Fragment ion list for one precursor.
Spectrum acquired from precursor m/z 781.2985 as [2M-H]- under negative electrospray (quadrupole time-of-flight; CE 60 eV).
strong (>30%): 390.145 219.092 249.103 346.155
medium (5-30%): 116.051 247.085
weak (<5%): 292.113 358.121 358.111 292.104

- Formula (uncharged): C22H21N3O4
- Inferred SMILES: COc1cccc(-c2nn(-c3ccccc3)cc2C(=O)N2CCC(C(=O)O)C2)c1
- Name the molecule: 1-[3-(3-methoxyphenyl)-1-phenyl-1H-pyrazole-4-carbonyl]pyrrolidine-3-carboxylic acid
